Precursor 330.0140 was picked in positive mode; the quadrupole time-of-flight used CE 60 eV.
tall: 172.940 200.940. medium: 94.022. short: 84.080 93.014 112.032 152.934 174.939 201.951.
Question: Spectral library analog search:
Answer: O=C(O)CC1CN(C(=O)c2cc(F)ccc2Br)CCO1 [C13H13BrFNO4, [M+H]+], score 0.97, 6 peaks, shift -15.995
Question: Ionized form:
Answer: [M+H]+
Question: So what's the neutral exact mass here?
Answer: 329.0063
Question: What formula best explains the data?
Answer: C13H13BrFNO3
Question: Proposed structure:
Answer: O=C(NC1(C(=O)O)CCCC1)c1cc(F)ccc1Br
